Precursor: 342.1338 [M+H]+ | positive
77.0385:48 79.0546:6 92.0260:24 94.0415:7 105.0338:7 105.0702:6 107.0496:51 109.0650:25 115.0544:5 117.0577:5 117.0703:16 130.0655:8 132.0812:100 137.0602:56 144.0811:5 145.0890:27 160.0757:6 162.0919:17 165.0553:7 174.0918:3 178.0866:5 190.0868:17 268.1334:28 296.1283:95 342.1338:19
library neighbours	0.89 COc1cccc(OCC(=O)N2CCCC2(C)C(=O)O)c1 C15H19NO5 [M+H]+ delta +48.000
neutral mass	341.1263
formula	C19H19NO5
fragments	296.1283 C18H18NO3+; 268.1334 C17H18NO2+; 145.0890 C10H11N+; 137.0602 C8H9O2+; 132.0812 C9H10N+; 109.0650 C7H9O+; 107.0496 C7H7O+; 77.0385 C6H5+
diagnostic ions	77.0385 = phenyl
rdbe	11
groups	carboxylic acid, amide, methoxy, benzene ring
smiles	COc1cccc(OCC(=O)N2CCc3ccccc3C2C(=O)O)c1
instrument	Bruker timsTOF Pro 2
collision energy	20/40/60 eV combined
ccs	183.8
